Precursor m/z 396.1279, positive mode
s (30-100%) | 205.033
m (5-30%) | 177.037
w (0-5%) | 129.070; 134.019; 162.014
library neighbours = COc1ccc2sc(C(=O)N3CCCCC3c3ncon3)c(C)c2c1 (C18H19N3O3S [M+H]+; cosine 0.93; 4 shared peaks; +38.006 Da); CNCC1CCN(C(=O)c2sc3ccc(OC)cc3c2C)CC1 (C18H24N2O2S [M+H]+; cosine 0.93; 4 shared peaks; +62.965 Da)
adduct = [M+H]+
neutral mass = 395.1191
formula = C22H21NO4S
precursor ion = C22H22NO4S+
fragments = 205.033 C11H9O2S+; 177.037 C10H9OS+
name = (3S,4R)-1-(5-methoxy-3-methyl-1-benzothiophene-2-carbonyl)-4-phenylpyrrolidine-3-carboxylic acid
smiles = COc1ccc2sc(C(=O)N3CC(C(=O)O)C(c4ccccc4)C3)c(C)c2c1
instrument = Bruker timsTOF Pro 2
collision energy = 40 eV
ccs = 196.4
